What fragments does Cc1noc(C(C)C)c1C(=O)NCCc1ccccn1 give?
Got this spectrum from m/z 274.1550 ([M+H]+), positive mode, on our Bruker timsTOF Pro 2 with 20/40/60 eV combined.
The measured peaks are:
274.156   92 [C15H20N3O2+]
152.071   87 [C8H10NO2+]
149.072   3 [C8H9N2O+]
106.066   100 [C7H8N+]
82.029   6 [C4H4NO+]
78.035   7 [C5H4N+]
Ion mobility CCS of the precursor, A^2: 167.5
